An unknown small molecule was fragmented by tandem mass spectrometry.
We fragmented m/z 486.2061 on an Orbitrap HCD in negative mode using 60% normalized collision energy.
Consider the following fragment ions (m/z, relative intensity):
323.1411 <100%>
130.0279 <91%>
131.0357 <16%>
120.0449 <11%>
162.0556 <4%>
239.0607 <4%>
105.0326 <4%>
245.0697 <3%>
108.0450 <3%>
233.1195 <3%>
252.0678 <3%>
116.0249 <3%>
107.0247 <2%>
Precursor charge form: [M-H]-. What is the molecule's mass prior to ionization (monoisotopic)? 487.2132. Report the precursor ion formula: C26H25FN7O2-. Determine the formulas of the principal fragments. 323.1411 C17H16FN6-, 131.0357 C6H3N4-, 120.0449 C7H6NO-. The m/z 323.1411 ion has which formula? C17H16FN6-. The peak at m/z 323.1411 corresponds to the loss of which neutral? C9H9NO2. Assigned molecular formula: C26H26FN7O2. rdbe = 17. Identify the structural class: Organoheterocyclic compounds > Diazinanes > Piperazines. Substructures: amide; tertiary amine; aniline nitrogen; benzene ring; piperazine; pyrimidine; aryl fluoride. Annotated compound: Avitinib. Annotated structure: C=CC(=O)Nc1cccc(Oc2nc(Nc3ccc(N4CCN(C)CC4)c(F)c3)nc3[nH]ccc23)c1.
